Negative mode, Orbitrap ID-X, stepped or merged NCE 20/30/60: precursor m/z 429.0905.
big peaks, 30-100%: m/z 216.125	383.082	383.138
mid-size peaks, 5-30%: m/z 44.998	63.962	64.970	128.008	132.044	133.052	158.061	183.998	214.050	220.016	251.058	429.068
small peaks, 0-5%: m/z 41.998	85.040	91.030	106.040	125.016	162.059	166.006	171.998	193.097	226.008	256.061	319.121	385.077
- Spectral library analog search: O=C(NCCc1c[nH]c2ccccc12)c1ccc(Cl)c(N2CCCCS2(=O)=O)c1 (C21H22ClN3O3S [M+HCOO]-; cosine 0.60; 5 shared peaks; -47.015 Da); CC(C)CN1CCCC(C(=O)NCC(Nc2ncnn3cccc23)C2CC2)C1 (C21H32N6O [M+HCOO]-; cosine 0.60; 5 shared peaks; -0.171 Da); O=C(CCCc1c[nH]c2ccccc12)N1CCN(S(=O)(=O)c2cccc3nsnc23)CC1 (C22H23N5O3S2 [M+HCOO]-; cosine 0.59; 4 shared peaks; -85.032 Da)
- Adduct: [M+HCOO]-
- Exact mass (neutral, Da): 384.0911
- Possible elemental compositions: C13H14F2N8O2S (-1.4 ppm), C15H12N8O5 (-2.0 ppm), C17H21ClN2O4S (+3.2 ppm); 90 CHNOPSFCl formulas within 5 ppm
- Formula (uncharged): C17H21ClN2O4S
- Annotated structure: CN(C(=O)CNC(=O)C=Cc1cccc(Cl)c1)C1CCS(=O)(=O)CC1
